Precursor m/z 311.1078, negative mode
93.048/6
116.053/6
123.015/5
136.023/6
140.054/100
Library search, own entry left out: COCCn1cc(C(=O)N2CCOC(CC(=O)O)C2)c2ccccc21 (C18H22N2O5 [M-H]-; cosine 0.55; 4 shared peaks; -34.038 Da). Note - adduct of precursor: [M-H]-. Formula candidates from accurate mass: C13H18FN4O2P (-0.2 ppm), C11H21FN2O5S (-1.4 ppm), C14H20N2O4S (+2.2 ppm), C15H21FN2S2 (+6.6 ppm), C14H23ClF2OS (+7.9 ppm); 49 CHNOPSFCl formulas within 10 ppm. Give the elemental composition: C14H20N2O4S. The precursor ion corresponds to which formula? C14H19N2O4S-. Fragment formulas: 140.054 C7H10NS-, 136.023 C7H6NS-, 123.015 C6H5NS-. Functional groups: carboxylic acid; amide; morpholine; thiazole. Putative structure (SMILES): CC(C)Cc1nc(C(=O)N2CCOC(CC(=O)O)C2)cs1. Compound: 2-{4-[2-(2-methylpropyl)-1,3-thiazole-4-carbonyl]morpholin-2-yl}acetic acid. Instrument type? Bruker timsTOF Pro 2. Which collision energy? 60 eV. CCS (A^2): 174.8.
